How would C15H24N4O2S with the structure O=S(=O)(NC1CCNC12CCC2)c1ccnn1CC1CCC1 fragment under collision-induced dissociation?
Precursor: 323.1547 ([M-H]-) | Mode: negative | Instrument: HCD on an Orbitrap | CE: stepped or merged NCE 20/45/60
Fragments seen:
+++ [> 30 %]: m/z 323.1546
++ [5–30 %]: m/z 52.0188 / 63.9619 / 67.0296 / 95.0610 / 214.0649 / 295.1229
+ [≤ 5 %]: m/z 77.9650 / 108.0814 / 123.0922 / 130.9915 / 186.0336 / 267.0915 / 293.1073
